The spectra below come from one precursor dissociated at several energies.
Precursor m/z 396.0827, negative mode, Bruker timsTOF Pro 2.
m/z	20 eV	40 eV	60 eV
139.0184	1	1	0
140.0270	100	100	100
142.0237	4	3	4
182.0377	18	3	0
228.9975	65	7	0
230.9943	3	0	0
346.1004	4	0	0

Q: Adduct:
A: [M-H]-
Q: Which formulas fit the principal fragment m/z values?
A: 228.9975 C9H8ClNO2S-, 182.0377 C9H9ClNO-, 140.0270 C7H7ClN-
Q: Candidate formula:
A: C22H20ClNO2S
Q: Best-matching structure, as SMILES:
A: Cc1cc(Cl)ccc1NC(=O)CS(=O)C(c1ccccc1)c1ccccc1
